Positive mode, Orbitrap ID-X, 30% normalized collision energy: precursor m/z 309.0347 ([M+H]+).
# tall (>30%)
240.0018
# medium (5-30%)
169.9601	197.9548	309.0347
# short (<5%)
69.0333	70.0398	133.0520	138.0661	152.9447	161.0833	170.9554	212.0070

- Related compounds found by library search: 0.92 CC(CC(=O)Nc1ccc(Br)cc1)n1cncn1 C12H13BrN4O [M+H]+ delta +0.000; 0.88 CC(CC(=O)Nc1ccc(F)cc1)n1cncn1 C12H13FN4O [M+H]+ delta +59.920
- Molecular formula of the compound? C12H13BrN4O
- Functional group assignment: amide, benzene ring, aryl bromide
- Structure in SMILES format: CC(Cn1cncn1)C(=O)Nc1ccc(Br)cc1
- What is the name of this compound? N-(4-bromophenyl)-2-methyl-3-(1H-1,2,4-triazol-1-yl)propanamide
